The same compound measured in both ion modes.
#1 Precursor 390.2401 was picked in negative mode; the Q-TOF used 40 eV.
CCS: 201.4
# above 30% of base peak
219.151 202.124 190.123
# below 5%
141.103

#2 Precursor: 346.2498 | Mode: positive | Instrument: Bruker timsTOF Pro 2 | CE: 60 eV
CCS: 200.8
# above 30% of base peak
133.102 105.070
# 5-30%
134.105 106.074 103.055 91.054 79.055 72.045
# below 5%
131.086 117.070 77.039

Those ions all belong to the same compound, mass 345.2419 from 390.2401 as [M+HCOO]-; 345.2425 from 346.2498 as [M+H]+.
Q: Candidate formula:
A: C20H31N3O2
Q: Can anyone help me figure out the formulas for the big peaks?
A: from the [M+H]+ precursor, 133.102 C10H13+, 105.070 C8H9+, 103.055 C8H7+, 91.054 C7H7+, 79.055 C6H7+
Q: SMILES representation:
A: CCc1ccc(C(C)NC(=O)CCNC(=O)NC2CCCCC2)cc1
Q: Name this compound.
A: 3-[(cyclohexylcarbamoyl)amino]-N-[1-(4-ethylphenyl)ethyl]propanamide
